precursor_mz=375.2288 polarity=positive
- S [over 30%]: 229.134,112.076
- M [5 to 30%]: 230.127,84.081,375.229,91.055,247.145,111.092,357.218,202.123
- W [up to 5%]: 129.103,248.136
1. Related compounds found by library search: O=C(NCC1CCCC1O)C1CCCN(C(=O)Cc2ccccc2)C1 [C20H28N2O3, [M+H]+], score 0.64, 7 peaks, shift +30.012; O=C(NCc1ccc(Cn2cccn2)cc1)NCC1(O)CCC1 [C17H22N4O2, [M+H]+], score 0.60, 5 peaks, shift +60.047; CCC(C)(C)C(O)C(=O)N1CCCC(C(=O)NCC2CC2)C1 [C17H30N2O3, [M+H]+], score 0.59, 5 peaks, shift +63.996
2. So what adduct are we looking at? [M+H]+
3. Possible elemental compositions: C21H30N2O4 (+2.6 ppm), C15H32F2N2O6 (-3.5 ppm), C21H30F4O (-4.7 ppm), C12H29F3N8S (+7.3 ppm); 40 CHNOPSFCl formulas within 10 ppm
4. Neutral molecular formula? C21H30N2O4
5. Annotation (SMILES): CCC(CC)(CC(=O)O)NC(=O)C1CCCN(C(=O)Cc2ccccc2)C1
6. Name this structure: 3-ethyl-3-{[1-(2-phenylacetyl)piperidin-3-yl]formamido}pentanoic acid
7. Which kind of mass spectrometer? Bruker timsTOF Pro 2
8. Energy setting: stepped 20/40/60 eV
9. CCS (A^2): 186.7
